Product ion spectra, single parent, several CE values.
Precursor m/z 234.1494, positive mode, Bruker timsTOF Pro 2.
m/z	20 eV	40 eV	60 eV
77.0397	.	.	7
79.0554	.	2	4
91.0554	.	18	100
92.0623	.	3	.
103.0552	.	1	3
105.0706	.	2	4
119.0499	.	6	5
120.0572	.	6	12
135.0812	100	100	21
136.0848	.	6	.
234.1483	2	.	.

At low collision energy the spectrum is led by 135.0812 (C9H11O+); at high energy, 91.0554 (C7H7+) takes over.
ADDUCT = [M+H-NH3]+
FRAGMENTS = 135.0812 C9H11O+, 120.0572 C8H8O+, 91.0554 C7H7+
FORMULA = C14H22N2O2
SMILES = COc1ccc(CN(C)C(=O)CCCN)cc1C
